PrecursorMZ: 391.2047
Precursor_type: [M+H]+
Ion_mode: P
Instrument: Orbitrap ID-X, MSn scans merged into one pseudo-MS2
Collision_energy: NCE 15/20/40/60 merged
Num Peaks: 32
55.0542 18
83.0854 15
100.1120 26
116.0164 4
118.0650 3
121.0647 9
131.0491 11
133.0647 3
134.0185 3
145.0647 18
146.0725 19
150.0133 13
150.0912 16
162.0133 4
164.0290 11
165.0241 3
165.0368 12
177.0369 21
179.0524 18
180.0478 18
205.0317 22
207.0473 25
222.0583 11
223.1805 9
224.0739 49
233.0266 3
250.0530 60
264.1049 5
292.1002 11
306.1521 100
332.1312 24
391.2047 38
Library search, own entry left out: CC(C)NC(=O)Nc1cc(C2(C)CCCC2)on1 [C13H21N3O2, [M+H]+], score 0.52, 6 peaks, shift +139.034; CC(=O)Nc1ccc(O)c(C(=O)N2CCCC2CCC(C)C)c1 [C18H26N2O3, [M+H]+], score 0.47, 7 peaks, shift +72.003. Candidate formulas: C21H30N2O3S (-0.7 ppm), C18H34ClF3OS (+0.8 ppm), C21H27F5O (-2.0 ppm), C14H30N8OS2 (-2.5 ppm), C16H33F3N2OS2 (-3.1 ppm); 43 CHNOPSFCl formulas within 5 ppm. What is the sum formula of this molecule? C21H30N2O3S. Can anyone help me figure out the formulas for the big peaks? 332.1312 C18H22NO3S+; 306.1521 C17H24NO2S+; 250.0530 C12H12NO3S+; 224.0739 C11H14NO2S+; 207.0473 C11H11O2S+; 205.0317 C11H9O2S+; 177.0369 C10H9OS+; 100.1120 C6H14N+. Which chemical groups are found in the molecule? amide, lactam, methoxy, thioether, benzene ring. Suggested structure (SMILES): N(C(=O)C1SCC(=O)N(C2CCCCC2)C1c1ccccc1OC)C(C)C.
